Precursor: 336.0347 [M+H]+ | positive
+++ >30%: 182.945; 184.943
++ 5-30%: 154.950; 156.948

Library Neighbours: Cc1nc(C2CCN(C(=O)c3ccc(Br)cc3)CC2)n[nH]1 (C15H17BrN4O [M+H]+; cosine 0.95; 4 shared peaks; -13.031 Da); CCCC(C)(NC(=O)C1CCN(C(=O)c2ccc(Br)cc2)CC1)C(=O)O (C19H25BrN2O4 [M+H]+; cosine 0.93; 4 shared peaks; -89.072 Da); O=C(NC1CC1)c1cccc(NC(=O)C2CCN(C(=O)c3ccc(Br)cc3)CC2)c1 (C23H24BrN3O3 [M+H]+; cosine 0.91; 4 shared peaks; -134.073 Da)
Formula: C14H14BrN3O2
Smiles: Cc1noc(C2CCN(C(=O)c3ccccc3Br)C2)n1
Instrument: Bruker timsTOF Pro 2
Collision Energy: 40 eV
Ccs: 163.5
